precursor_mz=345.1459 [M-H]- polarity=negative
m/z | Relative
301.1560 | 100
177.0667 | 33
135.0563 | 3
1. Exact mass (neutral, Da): 346.1529
2. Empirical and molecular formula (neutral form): C18H22N2O5
3. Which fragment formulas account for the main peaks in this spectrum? 301.1560 C17H21N2O3-; 177.0667 C9H9N2O2-
4. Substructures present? carboxylic acid, amide, lactam, benzene ring
5. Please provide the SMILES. CN1C(=O)COc2ccc(NC(=O)C3(C(=O)O)C(C)(C)C3(C)C)cc21
6. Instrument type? Bruker timsTOF Pro 2
7. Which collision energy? 20 eV
8. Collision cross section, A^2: 190.0
